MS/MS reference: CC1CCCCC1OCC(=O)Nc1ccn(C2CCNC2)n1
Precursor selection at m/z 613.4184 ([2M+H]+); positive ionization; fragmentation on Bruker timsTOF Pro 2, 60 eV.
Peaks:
>30%: 211.1196 | 5-30%: 307.2138 / 97.1016 / 70.0652 / 142.0611 | <5%: 153.1134
